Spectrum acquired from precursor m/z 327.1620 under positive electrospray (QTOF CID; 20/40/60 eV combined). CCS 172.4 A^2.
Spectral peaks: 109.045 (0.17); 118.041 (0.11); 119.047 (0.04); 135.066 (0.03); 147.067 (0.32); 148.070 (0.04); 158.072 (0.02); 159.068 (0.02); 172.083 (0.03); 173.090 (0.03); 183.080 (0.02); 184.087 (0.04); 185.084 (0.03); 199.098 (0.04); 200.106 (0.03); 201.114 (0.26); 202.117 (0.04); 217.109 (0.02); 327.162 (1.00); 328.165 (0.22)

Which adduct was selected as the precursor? [M+H]+
Which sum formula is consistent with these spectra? C18H19FN4O
Best-matching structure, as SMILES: n1cnc2[nH]ccc2c1N1CCC(CO)(Cc2ccc(F)cc2)C1
